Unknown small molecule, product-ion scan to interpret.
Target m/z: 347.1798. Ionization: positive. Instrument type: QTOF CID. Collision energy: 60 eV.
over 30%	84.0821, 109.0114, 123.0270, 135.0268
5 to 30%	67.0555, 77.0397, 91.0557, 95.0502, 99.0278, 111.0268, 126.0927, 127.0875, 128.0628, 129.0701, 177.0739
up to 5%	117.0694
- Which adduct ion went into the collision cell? [M+H]+
- Exercise: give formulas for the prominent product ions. 177.0739 C11H13S+, 135.0268 C8H7S+, 123.0270 C7H7S+, 111.0268 C6H7S+, 109.0114 C6H5S+, 99.0278 C5H7S+, 95.0502 C6H7O+, 84.0821 C5H10N+
- Which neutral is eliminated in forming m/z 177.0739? C8H14N2O2
- From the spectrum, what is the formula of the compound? C19H26N2O2S
- Number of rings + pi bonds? 8
- Substructures: amide; thioether; benzene ring; piperidine
- Structure, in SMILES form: CC(=O)N1CCC(NC(=O)C2(Sc3ccccc3)CCCC2)CC1
